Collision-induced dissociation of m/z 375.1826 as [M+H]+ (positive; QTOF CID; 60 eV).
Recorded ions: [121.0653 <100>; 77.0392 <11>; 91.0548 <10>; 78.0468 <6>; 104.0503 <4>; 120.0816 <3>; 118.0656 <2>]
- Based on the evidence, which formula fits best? C22H22N4O2
- Functional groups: methoxy; aniline nitrogen; nitrile; benzene ring; piperazine
- Which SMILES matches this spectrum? N#Cc1nc(Cc2ccc(OC)cc2)oc1N1CCN(c2ccccc2)CC1
